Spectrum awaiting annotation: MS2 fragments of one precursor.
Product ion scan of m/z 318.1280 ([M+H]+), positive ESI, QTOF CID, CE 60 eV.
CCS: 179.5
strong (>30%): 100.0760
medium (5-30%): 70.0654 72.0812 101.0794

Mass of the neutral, [M+H]+ basis: 318.1280 - 1.0073 = 317.1207 Da
Within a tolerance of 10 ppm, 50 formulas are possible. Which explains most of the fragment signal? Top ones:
C10H25Cl2N5S -0.2 ppm, 95%
C9H19N9S2 +0.8 ppm, 95%
C14H13F2N7 +2.1 ppm, 95%
C16H19N3O2S +2.9 ppm, 95%
C12H19N3O7 -5.0 ppm, 95%
Although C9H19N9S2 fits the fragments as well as C16H19N3O2S does, the formula is C16H19N3O2S (+2.9 ppm, RDBE 9).
With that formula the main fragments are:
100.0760 C5H10NO+, loss of C11H10N2OS; methylene-morpholinium
72.0812 C4H10N+, loss of C12H10N2O2S
70.0654 C4H8N+, loss of C12H12N2O2S
Substructures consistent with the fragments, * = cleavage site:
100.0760 *CN1CCOCC1
The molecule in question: N-(4-methyl-5-phenyl-1,3-thiazol-2-yl)-2-(morpholin-4-yl)acetamide (C16H19N3O2S), SMILES Cc1nc(NC(=O)CN2CCOCC2)sc1-c1ccccc1.
